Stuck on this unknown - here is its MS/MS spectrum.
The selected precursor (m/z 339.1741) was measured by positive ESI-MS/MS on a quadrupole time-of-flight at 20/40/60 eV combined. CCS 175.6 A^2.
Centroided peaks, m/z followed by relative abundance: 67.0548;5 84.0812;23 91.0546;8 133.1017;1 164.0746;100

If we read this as [M+H]+, the neutral should be 339.1741 - 1.0073 = 338.1668 Da.
formula_candidates=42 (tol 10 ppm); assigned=C17H26N2O3S; error=+1.2 ppm; rdbe=6
Going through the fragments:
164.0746 C6H14NO2S+, loss of C11H13NO
91.0546 C7H7+, loss of C10H20N2O3S; benzyl/tropylium
84.0812 C5H10N+, loss of C12H17NO3S
67.0548 C5H7+, loss of C12H20N2O3S
Fragments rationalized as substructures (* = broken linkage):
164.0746 *NCC1(S(C)(=O)=O)CCC1
91.0546 *C(*)c1ccccc1
84.0812 *NCC1(*)CCC1
67.0548 *CC1(*)CCC1
Final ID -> CC(NC(=O)NCC1(S(C)(=O)=O)CCC1)C(C)c1ccccc1 | C17H26N2O3S
